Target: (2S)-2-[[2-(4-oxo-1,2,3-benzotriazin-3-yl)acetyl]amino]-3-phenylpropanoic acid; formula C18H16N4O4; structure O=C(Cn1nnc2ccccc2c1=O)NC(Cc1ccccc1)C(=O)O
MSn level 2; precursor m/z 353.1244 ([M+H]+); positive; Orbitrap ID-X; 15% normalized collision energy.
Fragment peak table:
STRONG, > 30 %: m/z 120.0444; 120.0808 [C8H10N+]; 121.0285; 132.0808 [C9H10N+]; 150.0550; 177.0660; 251.1179; 279.1130
